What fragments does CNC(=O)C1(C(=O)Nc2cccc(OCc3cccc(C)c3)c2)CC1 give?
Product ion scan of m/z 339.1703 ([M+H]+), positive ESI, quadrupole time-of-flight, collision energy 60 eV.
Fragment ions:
m/z,интенсивность %,отнесение
69.0342,2,C4H5O+
77.0393,30,C6H5+
79.0549,26,C6H7+
103.0549,22,C8H7+
105.0705,100,C8H9+
126.0556,2,C6H8NO2+
Collision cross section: 187.3
